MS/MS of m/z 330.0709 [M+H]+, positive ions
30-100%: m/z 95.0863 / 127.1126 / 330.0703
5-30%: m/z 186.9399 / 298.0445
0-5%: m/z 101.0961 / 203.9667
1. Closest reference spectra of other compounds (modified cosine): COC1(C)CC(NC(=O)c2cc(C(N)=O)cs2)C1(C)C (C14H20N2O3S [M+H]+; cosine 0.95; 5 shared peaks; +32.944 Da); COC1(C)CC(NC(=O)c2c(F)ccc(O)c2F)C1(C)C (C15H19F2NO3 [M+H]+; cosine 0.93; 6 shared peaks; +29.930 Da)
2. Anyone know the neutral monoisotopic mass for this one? 329.0627
3. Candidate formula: C14H20BrNO3
4. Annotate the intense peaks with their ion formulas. 298.0445 C13H17BrNO2+; 203.9667 C6H7BrNO2+; 186.9399 C6H4BrO2+; 127.1126 C8H15O+; 95.0863 C7H11+
5. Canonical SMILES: COC1(C)CC(NC(=O)c2cc(Br)oc2C)C1(C)C
6. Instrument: Bruker timsTOF Pro 2
7. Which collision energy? 20 eV
